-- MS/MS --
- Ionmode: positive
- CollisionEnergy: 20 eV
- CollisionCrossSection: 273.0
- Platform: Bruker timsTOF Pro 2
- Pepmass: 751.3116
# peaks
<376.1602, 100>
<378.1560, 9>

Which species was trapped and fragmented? [2M+H]+. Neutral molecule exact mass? 375.1518. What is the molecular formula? C21H21N5S. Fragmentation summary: 376.1602 C21H22N5S+.
